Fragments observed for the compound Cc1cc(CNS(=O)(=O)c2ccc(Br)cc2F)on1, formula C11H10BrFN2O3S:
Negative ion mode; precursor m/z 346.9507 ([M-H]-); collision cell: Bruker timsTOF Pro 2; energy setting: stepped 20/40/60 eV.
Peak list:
```
346.950=1000
251.914=431
236.903=195
231.907=176
218.912=457
172.940=430
154.951=35
78.919=405
77.966=82
```
CCS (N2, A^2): 165.2
